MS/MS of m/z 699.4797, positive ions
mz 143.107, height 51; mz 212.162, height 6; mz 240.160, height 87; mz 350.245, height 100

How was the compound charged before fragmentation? [2M+H]+. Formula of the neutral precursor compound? C19H31N3O3. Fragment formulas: 350.245 C19H32N3O3+, 240.160 C13H22NO3+, 143.107 C8H15O2+. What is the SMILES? Cc1nn(C)c(C)c1C1CCCN1C(=O)C(C)OCC1CCCCO1. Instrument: Bruker timsTOF Pro 2. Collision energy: 40 eV. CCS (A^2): 278.1.
